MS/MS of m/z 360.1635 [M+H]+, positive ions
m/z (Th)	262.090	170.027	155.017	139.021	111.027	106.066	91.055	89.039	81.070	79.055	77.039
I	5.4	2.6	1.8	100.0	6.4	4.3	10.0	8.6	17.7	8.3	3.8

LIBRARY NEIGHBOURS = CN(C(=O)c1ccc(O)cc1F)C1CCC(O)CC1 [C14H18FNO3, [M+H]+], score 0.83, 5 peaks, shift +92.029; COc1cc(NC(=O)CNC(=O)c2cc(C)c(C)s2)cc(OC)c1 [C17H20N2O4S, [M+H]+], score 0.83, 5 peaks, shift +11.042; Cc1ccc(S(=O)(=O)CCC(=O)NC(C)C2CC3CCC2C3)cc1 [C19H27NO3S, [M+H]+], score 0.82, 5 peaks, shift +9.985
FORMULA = C20H25NO3S
DIAGNOSTIC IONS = 91.055 = benzyl/tropylium, 77.039 = phenyl
GROUPS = sulfone; alcohol; secondary amine; benzene ring
SMILES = Cc1ccc(S(=O)(=O)c2ccc(CNC3CC(O)C3(C)C)cc2)cc1
INSTRUMENT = Bruker timsTOF Pro 2
COLLISION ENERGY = 40 eV
CCS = 200.6
